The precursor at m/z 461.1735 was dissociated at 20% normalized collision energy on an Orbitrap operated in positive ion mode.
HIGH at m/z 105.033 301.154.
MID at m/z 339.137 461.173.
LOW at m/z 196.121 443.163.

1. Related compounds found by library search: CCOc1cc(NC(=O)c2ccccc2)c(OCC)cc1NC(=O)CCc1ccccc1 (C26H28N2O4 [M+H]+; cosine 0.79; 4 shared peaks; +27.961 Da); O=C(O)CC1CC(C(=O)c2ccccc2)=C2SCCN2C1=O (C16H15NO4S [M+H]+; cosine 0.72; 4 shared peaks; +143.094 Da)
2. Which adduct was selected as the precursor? [M+H]+
3. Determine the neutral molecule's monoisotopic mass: 460.1668
4. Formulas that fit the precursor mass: C26H33ClOS2 (+0.2 ppm), C21H30F2N2O3S2 (-0.8 ppm), C23H28N2O6S (-1.3 ppm), C16H31ClFN4O6P (+1.8 ppm), C23H34ClFO2S2 (-2.3 ppm); 139 CHNOPSFCl formulas within 5 ppm
5. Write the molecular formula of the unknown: C23H28N2O6S
6. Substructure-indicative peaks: 105.033 = benzoyl
7. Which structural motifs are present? amide; sulfone; benzene ring
8. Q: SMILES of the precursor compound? CCOc1cc(NC(=O)c2ccccc2)c(OCC)cc1NC(=O)CC1CCS(=O)(=O)C1
